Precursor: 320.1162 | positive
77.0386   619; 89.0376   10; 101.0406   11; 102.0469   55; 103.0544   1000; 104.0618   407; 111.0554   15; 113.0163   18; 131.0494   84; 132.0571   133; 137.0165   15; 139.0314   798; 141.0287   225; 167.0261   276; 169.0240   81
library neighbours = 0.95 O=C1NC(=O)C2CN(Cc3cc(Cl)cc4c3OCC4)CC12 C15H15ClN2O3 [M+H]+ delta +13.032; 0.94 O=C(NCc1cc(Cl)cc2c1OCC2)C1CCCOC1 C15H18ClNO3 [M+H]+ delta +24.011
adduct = [M+H]+
candidate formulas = C16H18ClN3O2 (+0.5 ppm), C15H18N3O3P (+1.1 ppm), C12H19FN3O4P (-2.5 ppm), C9H12F3N9O (-8.7 ppm); 55 CHNOPSFCl formulas within 10 ppm
formula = C16H18ClN3O2
precursor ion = C16H19ClN3O2+
fragments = 167.0261 C9H8ClO+; 139.0314 C8H8Cl+; 104.0618 C8H8+; 103.0544 C8H7+; 77.0386 C6H5+
rdbe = 9
name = (1R,2R,3S)-3-{[(5-chloro-2,3-dihydro-1-benzofuran-7-yl)methyl]amino}-2-(1H-pyrazol-1-yl)cyclobutan-1-ol
smiles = OC1CC(NCc2cc(Cl)cc3c2OCC3)C1n1cccn1
instrument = Bruker timsTOF Pro 2
collision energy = 60 eV
ccs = 173.2
